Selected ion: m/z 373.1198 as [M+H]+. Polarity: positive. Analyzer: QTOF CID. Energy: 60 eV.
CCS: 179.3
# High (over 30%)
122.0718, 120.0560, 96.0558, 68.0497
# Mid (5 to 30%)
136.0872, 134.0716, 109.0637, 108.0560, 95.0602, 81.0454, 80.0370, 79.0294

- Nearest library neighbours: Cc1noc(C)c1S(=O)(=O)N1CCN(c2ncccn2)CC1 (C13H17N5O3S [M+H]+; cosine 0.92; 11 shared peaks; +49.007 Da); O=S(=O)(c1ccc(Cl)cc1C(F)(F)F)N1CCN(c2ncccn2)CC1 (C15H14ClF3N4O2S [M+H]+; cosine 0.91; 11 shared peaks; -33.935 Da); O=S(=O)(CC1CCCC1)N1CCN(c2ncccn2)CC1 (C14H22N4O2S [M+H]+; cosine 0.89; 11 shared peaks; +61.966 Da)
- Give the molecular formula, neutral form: C15H16N8O2S
- What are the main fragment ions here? 122.0718 C6H8N3+, 120.0560 C6H6N3+, 108.0560 C5H6N3+, 96.0558 C4H6N3+, 81.0454 C4H5N2+, 80.0370 C4H4N2+, 79.0294 C4H3N2+, 68.0497 C4H6N+
- Translate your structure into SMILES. O=S(=O)(c1cccc(-n2cnnn2)c1)N1CCN(c2cnccn2)CC1
